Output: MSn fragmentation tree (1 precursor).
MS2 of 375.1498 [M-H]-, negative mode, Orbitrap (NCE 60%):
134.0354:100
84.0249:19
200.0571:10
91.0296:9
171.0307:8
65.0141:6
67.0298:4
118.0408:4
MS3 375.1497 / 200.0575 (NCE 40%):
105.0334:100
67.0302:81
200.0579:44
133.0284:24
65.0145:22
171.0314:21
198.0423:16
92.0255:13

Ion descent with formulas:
C16H17F2N8O-, minus C7H11F2N3 gives C9H6N5O-
{"formula": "C16H18F2N8O", "smiles": "O=C(Nc1cnn(Cc2nnc3n2CCCC3)c1)c1ccnn1CC(F)F"}
